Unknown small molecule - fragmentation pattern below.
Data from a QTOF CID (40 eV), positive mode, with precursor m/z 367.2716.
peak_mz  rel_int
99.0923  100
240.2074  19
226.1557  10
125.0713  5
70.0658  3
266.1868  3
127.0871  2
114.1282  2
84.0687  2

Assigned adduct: [M+H]+. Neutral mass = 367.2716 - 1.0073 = 366.2643 Da.
Considering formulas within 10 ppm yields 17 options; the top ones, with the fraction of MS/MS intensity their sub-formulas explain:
C17H39N2O4P -1.1 ppm, 95%
C12H34N10OS +1.5 ppm, 96%
C19H34N4O3 +3.4 ppm, 100%
C17H31FN8 -3.4 ppm, 91%
C13H35N8O2P +6.2 ppm, 90%
We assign C19H34N4O3, which fits the MS/MS peaks best (+3.4 ppm; RDBE = 5).
Top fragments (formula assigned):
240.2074 C13H26N3O+, loss of C6H9NO2
226.1557 C11H20N3O2+, loss of C8H15NO
125.0713 C6H9N2O+, loss of C13H26N2O2
99.0923 C5H11N2+, loss of C14H24N2O3
70.0658 C4H8N+, loss of C15H27N3O3
Structural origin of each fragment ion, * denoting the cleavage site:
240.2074 *N1CCN(CC(=O)N2CC(C)CC(C)C2)CC1
226.1557 *CN1CCN(C(=O)NC2CCCOC2)CC1
99.0923 *CN1CCN(*)CC1
In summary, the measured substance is CC1CC(C)CN(C(=O)CN2CCN(C(=O)NC3CCCOC3)CC2)C1, of composition C19H34N4O3.
